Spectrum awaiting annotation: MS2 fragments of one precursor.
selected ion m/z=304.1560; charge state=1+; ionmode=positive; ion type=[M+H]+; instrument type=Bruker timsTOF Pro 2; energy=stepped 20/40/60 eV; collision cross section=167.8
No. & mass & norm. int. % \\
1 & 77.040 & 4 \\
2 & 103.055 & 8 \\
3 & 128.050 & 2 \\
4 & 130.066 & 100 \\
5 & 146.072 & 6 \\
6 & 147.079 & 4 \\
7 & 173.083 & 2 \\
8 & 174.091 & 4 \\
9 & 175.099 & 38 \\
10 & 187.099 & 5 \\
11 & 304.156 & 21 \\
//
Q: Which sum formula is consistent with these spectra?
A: C18H17N5
Q: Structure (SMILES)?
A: Cn1cnnc1-c1cccc(NCc2cccc3cc[nH]c23)c1
